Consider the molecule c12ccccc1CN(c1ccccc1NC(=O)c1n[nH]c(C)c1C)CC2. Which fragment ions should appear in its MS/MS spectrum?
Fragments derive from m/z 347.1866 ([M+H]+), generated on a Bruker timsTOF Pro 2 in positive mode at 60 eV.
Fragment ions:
	107.061 | 3 (C6H7N2+)
	115.055 | 5 (C9H7+)
	119.061 | 5 (C7H7N2+)
	121.077 | 6 (C7H9N2+)
	123.056 | 100 (C6H7N2O+)
	181.077 | 3
	182.084 | 5
	219.092 | 8 (C15H11N2+)
Ion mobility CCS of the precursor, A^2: 182.7
